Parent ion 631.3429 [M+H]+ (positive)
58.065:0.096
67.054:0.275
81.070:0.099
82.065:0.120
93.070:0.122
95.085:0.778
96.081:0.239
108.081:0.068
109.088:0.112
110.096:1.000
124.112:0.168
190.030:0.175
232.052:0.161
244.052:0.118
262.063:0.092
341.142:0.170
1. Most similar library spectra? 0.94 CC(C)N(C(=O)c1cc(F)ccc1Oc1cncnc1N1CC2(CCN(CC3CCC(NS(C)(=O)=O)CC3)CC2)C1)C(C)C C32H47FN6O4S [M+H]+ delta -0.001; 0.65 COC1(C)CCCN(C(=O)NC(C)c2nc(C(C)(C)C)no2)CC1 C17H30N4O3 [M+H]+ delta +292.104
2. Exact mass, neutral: 630.3364
3. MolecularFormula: C32H47FN6O4S
4. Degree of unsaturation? 12
5. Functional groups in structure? amide; tertiary amine; sulfonamide; benzene ring; piperidine; pyrimidine; aryl fluoride
6. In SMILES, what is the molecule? CC(C)N(CC)C(=O)c1cc(F)ccc1Oc1cncnc1N1CC2(CCN(CC3CCC(NS(=O)(=O)CC)CC3)CC2)C1
7. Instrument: Orbitrap ID-X
8. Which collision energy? NCE 60
